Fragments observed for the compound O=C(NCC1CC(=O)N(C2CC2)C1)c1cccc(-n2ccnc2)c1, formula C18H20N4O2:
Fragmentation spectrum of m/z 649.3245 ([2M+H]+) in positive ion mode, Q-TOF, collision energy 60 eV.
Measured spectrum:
intense: 325.168
moderate: 171.054 255.022
faint: 171.067
